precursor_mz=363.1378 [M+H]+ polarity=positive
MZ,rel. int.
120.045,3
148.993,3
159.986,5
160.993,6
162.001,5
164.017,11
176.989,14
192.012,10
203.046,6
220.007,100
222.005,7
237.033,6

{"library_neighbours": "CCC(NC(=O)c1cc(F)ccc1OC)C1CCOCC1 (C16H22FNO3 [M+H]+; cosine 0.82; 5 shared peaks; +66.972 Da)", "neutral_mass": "362.1300", "formula": "C18H22N2O4S", "fragments": "237.033 C10H9N2O3S+; 220.007 C10H6NO3S+; 203.046 C10H7N2O3+", "smiles": "CCCSc1nc2cc(C(=O)OC)ccc2c(=O)n1CC1CCCO1", "instrument": "Bruker timsTOF Pro 2", "collision_energy": "60 eV", "ccs": "187.3"}
